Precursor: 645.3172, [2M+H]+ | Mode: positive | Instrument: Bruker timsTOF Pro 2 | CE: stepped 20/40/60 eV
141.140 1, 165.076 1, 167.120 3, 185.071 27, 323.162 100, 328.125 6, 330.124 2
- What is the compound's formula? C17H18N6O
- Product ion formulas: 323.162 C17H19N6O+; 185.071 C11H9N2O+
- How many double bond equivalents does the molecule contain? 12
- Connectivity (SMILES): n12c(C)nnc1CN(C(=O)c1cn(-c3ccccc3)nc1C)CC2
